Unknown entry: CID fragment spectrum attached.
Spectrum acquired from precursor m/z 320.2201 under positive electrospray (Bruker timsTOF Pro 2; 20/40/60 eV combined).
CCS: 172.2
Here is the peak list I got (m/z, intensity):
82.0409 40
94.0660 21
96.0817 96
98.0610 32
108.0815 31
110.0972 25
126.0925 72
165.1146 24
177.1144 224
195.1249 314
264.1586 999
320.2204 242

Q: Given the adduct [M+H]+, what is the neutral mass? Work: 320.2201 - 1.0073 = 319.2128 Da.
Candidates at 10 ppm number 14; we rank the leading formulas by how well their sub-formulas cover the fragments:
C15H25N7O +2.4 ppm, 81%
C15H33N3S2 +3.9 ppm, 76%
C17H28F3NO +1.6 ppm, 68%
m/z 177.1144 -> C9H13N4+ (from C15H25N7O); no match within C15H33N3S2.
Most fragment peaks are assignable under C15H25N7O, so it is kept (+2.4 ppm, RDBE 7).
Fragment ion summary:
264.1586 C11H18N7O+, loss of butene (C4H8)
195.1249 C9H15N4O+, loss of C6H11N3
177.1144 C9H13N4+, loss of C6H13N3O
126.0925 C7H12NO+, loss of C8H14N6
98.0610 C5H8NO+, loss of C10H18N6
96.0817 C6H10N+, loss of C9H16N6O
82.0409 C3H4N3+, loss of C12H22N4O
Annotated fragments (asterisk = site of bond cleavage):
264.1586 *n1ncnc1CN1CCCC(O)(Cn2ccnn2)C1
195.1249 *CN1CCCC(O)(Cn2ccnn2)C1
177.1144 *CN1CCCC(*)(Cn2ccnn2)C1
126.0925 *CN1CCCC(O)(C*)C1
Thus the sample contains 1-[(1-tert-butyl-1H-1,2,4-triazol-5-yl)methyl]-3-[(1H-1,2,3-triazol-1-yl)methyl]piperidin-3-ol (C15H25N7O), drawn as CC(C)(C)n1ncnc1CN1CCCC(O)(Cn2ccnn2)C1.
